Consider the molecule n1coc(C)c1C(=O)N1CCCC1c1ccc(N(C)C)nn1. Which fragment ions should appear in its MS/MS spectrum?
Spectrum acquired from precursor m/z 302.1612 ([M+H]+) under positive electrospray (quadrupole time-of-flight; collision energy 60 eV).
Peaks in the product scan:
176.119 | 25; 174.104 | 16; 161.095 | 59; 160.088 | 57; 146.072 | 22; 133.078 | 54; 132.074 | 100; 131.062 | 59; 117.058 | 18; 116.051 | 15; 110.025 | 34; 106.066 | 33; 91.055 | 42; 79.055 | 16; 77.040 | 22
